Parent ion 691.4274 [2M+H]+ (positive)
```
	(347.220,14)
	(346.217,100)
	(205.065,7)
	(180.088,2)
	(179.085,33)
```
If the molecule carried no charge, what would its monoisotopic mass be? 345.2086. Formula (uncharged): C16H31N3O3S. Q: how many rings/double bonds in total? 3. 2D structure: NS(=O)(=O)CC1CCN(C(=O)NCC2CCC(C)(C)CC2)CC1. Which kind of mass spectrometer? Bruker timsTOF Pro 2. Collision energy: 20/40/60 eV combined. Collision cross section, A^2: 262.6.
